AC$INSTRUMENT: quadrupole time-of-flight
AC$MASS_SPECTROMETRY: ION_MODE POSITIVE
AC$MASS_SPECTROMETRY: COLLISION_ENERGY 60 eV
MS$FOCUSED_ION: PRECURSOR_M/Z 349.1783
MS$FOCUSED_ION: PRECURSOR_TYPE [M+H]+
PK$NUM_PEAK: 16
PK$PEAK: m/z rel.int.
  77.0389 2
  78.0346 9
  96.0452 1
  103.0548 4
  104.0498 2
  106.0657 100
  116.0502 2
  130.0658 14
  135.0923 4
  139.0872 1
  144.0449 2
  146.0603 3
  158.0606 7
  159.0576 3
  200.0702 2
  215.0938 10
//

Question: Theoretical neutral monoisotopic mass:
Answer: 348.1699
Question: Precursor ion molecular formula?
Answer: C19H21N6O+
Question: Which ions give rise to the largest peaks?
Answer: 215.0938 C11H11N4O+, 135.0923 C8H11N2+, 106.0657 C7H8N+, 78.0346 C5H4N+
Question: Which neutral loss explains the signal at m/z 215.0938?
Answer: C8H10N2
Question: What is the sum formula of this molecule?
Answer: C19H20N6O
Question: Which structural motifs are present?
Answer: secondary amine; benzene ring; pyridine; pyrimidine
Question: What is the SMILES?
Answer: Cc1ccc2c(c1)c(=O)n(C)c1nnc(CNC(C)c3ccccn3)n21
Question: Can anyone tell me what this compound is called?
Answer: 4,7-dimethyl-1-({[1-(pyridin-2-yl)ethyl]amino}methyl)-4H,5H-[1,2,4]triazolo[4,3-a]quinazolin-5-one
